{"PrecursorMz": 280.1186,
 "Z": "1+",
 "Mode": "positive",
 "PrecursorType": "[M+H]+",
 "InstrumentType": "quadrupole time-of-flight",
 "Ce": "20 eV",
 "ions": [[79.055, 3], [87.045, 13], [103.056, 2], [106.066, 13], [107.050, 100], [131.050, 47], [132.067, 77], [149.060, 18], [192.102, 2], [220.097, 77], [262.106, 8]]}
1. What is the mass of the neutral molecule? 279.1107
2. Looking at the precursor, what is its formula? C14H18NO5+
3. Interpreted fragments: 220.097 C12H14NO3+, 132.067 C5H10NO3+, 131.050 C9H7O+
4. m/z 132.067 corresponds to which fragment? C5H10NO3+
5. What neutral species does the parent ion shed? C2H4O2 (acetic acid) to 220.097
6. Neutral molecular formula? C14H17NO5
7. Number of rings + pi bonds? 7
8. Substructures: carboxylic acid; amide; benzene ring
9. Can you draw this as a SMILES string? C1COCC(C(=O)NC(CC(=O)O)c2ccccc2)O1
